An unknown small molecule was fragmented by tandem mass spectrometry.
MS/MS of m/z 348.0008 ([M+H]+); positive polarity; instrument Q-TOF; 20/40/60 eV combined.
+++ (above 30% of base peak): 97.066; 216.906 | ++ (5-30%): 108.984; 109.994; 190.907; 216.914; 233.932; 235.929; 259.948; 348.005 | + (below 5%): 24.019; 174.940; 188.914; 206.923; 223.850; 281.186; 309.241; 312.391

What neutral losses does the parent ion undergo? C4H8O2 (C4H8O2) to 259.948
Molecular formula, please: C13H15BrClNO3
Identify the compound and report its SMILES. CC1OCCC1(O)CNC(=O)c1ccc(Br)cc1Cl
Can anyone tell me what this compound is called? 4-bromo-2-chloro-N-[(3-hydroxy-2-methyloxolan-3-yl)methyl]benzamide
